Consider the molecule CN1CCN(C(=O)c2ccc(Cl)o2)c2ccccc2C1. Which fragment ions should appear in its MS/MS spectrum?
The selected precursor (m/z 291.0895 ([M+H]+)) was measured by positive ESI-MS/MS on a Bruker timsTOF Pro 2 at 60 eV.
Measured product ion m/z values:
Abundant: 72.9845 [C3H2Cl+] 117.0577 [C8H7N+] 128.9740 [C5H2ClO2+]
Less abundant: 77.0389 [C6H5+] 89.0392 [C7H5+] 90.0468 [C7H6+] 91.0546 [C7H7+] 94.0653 [C6H8N+] 100.9795 [C4H2ClO+] 105.0704 [C8H9+] 115.0546 [C9H7+] 128.0618 [C10H8+] 130.0659 [C9H8N+] 132.0785 142.0655 [C10H8N+] 154.0655 [C11H8N+]
Collision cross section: 162.8
